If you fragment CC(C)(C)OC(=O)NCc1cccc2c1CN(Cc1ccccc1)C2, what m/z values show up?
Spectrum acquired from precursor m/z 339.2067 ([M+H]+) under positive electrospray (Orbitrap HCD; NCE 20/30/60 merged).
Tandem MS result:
M/Z | 91.0539 | 130.0648 | 132.0805 | 191.0813 | 222.1278 | 239.1542 | 283.1441 | 339.2066
abundance | 100 | 19 | 11 | 14 | 8 | 15 | 90 | 13
